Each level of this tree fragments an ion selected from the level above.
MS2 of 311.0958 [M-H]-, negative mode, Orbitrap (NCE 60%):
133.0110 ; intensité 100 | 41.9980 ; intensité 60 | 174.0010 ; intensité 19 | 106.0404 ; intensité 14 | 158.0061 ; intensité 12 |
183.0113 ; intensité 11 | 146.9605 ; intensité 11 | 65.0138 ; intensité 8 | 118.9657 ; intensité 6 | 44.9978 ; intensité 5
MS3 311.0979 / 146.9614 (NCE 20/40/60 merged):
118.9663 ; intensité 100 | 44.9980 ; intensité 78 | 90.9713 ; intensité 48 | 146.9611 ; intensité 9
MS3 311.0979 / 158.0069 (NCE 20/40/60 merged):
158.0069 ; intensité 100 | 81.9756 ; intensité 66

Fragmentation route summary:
C16H15N4OS-, minus C7H11N3O gives C9H4NS-
FORMULA	C16H16N4OS
SMILES	CCn1ncc(C=NNC(=O)c2csc3ccccc23)c1C
